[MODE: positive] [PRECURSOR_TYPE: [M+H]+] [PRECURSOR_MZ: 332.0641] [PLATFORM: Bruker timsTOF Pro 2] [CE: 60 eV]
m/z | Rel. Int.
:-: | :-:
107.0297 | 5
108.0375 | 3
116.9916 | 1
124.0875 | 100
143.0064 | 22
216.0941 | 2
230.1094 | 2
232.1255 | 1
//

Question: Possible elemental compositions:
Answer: C13H15ClFN3O2S (+3.2 ppm), C22H6FN3 (+6.8 ppm), C8H9F4N5O5 (+8.6 ppm); 85 CHNOPSFCl formulas within 10 ppm
Question: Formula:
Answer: C13H15ClFN3O2S
Question: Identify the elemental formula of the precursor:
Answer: C13H16ClFN3O2S+
Question: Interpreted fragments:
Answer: 143.0064 C7H5ClF+, 108.0375 C7H5F+, 107.0297 C7H4F+
Question: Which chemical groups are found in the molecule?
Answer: sulfone; benzene ring; aryl fluoride; aryl chloride
Question: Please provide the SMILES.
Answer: CCc1nnc(CS(=O)(=O)Cc2ccc(F)cc2Cl)n1C
